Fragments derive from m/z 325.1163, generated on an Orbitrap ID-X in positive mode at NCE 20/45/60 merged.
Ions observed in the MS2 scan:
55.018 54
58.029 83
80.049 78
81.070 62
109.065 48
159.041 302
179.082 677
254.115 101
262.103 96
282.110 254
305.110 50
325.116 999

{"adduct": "[M+H]+", "neutral_mass": "324.1086", "precursor_ion": "C16H16F3N2O2+", "neutral_losses": "CHNO (isocyanic acid) to 282.110", "formula": "C16H15F3N2O2", "rdbe": "9", "groups": "ketone, urea, benzene ring, trifluoromethyl", "smiles": "CN1C(=O)NC(c2cccc(C(F)(F)F)c2)C2=C1CCCC2=O"}
